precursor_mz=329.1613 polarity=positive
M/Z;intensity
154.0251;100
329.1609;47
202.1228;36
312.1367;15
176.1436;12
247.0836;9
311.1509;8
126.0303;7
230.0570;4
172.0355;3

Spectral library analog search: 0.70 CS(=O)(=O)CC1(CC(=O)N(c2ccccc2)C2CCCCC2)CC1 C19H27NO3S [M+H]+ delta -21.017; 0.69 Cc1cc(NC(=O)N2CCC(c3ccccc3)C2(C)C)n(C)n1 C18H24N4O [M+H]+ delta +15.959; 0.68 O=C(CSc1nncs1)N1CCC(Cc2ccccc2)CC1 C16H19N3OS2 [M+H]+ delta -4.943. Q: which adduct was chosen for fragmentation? [M+H]+. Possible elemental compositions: C16H28Cl2F2 (+1.3 ppm), C17H20N4O3 (+1.5 ppm), C12H29ClN4S2 (+5.5 ppm), C17H23ClF2N2 (+6.8 ppm), C11H25ClN4O5 (+8.2 ppm); 44 CHNOPSFCl formulas within 10 ppm. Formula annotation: C17H20N4O3. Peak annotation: 312.1367 C17H18N3O3+, 202.1228 C13H16NO+, 154.0251 C5H4N3O3+. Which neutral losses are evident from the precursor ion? H3N (ammonia) to 312.1367. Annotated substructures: amide; benzene ring; pyrimidine. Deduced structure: Nc1c(C(=O)Nc2cccc(C3CCCCC3)c2)[nH]c(=O)[nH]c1=O. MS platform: Bruker timsTOF Pro 2. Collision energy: 20 eV. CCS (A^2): 188.3.
